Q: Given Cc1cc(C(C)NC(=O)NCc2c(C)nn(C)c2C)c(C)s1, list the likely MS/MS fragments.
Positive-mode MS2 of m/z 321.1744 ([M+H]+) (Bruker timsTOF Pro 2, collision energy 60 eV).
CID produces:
# above 30% of base peak
111.0923 123.0922
# 5-30%
91.0549 109.0768 111.0271 124.0346 139.0581 166.0981
# below 5%
82.0658 97.0113 105.0704 123.0269
